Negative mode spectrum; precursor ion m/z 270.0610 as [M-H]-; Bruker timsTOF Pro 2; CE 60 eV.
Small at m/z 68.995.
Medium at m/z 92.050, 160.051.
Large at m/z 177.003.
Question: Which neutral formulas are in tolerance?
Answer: C10H8F3N5O (+0.7 ppm), C12H12ClF2N3 (-1.9 ppm), C13H7F2N5 (+4.9 ppm), C10H11F2N5S (-7.5 ppm); 26 CHNOPSFCl formulas within 10 ppm
Question: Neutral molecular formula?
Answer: C10H8F3N5O
Question: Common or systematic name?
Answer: 6-methyl-N-[5-(trifluoromethyl)-4H-1,2,4-triazol-3-yl]pyridine-3-carboxamide
Question: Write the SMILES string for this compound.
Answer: Cc1ccc(C(=O)Nc2nnc(C(F)(F)F)[nH]2)cn1
